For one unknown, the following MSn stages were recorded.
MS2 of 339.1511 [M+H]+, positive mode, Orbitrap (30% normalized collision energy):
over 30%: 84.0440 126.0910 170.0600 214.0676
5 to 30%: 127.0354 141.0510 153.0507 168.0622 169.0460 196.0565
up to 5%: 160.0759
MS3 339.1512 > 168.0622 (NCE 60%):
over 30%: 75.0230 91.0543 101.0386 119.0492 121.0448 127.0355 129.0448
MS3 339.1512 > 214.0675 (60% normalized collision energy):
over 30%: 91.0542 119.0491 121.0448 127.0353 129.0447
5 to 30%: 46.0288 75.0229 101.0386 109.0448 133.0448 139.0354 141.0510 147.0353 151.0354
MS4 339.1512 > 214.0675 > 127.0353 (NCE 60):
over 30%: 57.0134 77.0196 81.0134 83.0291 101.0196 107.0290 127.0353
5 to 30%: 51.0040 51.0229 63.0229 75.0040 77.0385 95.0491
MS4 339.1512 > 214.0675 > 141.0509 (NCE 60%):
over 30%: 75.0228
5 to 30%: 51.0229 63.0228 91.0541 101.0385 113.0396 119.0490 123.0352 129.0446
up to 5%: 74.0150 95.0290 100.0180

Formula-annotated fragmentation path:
C17H21F2N2O3+ -(C8H13NO3)-> C9H8F2N+
C17H21F2N2O3+ -(C7H11NO)-> C10H10F2NO2+ -(C3H5NO2)-> C7H5F2+
C17H21F2N2O3+ -(C7H11NO)-> C10H10F2NO2+ -(C2H3NO2)-> C8H7F2+
Best-fit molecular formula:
C17H20F2N2O3
2D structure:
CC(C)N1C(=O)CCC1C(=O)NC1(c2c(F)cccc2F)COC1
